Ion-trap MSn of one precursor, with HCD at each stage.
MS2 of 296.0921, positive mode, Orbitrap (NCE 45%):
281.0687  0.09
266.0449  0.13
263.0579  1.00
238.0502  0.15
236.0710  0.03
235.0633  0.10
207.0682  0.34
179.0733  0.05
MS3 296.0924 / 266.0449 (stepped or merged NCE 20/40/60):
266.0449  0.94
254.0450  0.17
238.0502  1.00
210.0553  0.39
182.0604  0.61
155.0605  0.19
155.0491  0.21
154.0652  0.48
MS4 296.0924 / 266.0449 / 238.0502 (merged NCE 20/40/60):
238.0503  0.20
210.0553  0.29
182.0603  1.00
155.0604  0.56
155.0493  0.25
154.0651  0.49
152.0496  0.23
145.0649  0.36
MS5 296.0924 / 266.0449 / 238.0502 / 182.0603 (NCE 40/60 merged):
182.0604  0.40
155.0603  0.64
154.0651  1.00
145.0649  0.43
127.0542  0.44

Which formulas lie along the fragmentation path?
C17H14NO4+, minus C2H6 gives C15H8NO4+, minus CO gives C14H8NO3+, minus C2O2 gives C12H8NO+
Which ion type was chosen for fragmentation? [M+H]+. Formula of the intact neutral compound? C17H13NO4. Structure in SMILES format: c12cc3ccccc3c3c(O)c(OC)c(OC)c(c13)C(=O)N2. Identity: Piperolactam D. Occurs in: Piper kadsura, Piper caninum, Piper bantamense and 2 more.
